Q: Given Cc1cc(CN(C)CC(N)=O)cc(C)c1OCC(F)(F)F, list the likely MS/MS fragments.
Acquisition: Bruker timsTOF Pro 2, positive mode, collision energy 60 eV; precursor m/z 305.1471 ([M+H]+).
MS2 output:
# strong (>30%)
91.055 [C7H7+], 106.078
# medium (5-30%)
77.039 [C6H5+], 105.070 [C8H9+], 134.073 [C9H10O+], 217.084 [C11H12F3O+]
# weak (<5%)
115.055 [C9H7+], 133.066
CCS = 170.7
